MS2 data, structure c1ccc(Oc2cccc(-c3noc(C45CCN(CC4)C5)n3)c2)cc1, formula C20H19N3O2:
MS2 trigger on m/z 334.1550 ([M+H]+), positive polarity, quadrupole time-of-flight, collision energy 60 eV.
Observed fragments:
strong (>30%): 96.081 115.055 141.070
medium (5-30%): 65.039 67.055 68.050 77.039 79.054 80.050 81.058 94.065
CCS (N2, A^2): 197.3
